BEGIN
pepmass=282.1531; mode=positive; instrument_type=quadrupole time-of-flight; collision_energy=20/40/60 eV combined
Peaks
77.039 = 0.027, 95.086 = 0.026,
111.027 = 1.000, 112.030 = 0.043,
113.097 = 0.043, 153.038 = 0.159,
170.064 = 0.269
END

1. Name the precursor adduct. [M+H]+
2. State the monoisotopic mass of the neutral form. 281.1449
3. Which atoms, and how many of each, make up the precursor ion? C15H24NO2S+
4. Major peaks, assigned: 170.064 C8H12NOS+; 153.038 C8H9OS+; 113.097 C7H13O+; 111.027 C6H7S+
5. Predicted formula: C15H23NO2S
6. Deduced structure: CCC1(NC(=O)CCc2ccc(C)s2)CCOCC1
